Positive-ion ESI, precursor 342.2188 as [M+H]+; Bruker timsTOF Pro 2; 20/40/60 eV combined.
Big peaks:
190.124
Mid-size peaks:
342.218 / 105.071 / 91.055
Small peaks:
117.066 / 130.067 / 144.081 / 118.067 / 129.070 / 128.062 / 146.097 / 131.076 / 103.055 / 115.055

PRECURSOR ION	C20H28N3O2+
FRAGMENTS	190.124 C12H16NO+; 105.071 C8H9+; 91.055 C7H7+
DIAGNOSTIC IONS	91.055 = benzyl/tropylium
FORMULA	C20H27N3O2
SMILES	N1(CC(NCc2noc3c2CCCC3)c2ccccc2)CCOCC1
